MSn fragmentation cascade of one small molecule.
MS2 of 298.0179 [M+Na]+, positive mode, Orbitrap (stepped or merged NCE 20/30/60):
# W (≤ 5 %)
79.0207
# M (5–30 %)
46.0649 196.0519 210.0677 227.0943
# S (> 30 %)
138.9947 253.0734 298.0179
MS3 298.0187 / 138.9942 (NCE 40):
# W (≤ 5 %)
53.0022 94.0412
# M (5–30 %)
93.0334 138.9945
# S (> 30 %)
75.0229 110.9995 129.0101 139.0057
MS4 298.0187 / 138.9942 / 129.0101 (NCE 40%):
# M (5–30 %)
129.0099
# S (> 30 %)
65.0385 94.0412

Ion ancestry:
C10H13NNaO4S2+, minus C8H8NaS gives C2H5NO4S+
Formula: C10H13NO4S2
In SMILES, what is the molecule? Cc1ccc(S(=O)(=O)N2CCCC2C(=O)O)s1
Proper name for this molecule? 1-[(5-methylthiophen-2-yl)sulfonyl]pyrrolidine-2-carboxylic acid
